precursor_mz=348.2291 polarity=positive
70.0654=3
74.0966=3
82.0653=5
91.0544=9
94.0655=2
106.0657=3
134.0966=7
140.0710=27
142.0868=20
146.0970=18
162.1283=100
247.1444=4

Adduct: [M+H]+
Formula: C19H29N3O3
Fragments: 247.1444 C14H19N2O2+, 162.1283 C11H16N+, 146.0970 C10H12N+, 142.0868 C7H12NO2+, 140.0710 C7H10NO2+, 134.0966 C9H12N+, 91.0544 C7H7+, 82.0653 C5H8N+
Groups: amide; methoxy; tertiary amine; carbamate; benzene ring; piperidine
Smiles: CCN(CC)C(C(=O)NC1CCN(C(=O)OC)CC1)c1ccccc1
Instrument: Bruker timsTOF Pro 2
Collision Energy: 40 eV
Ccs: 189.0
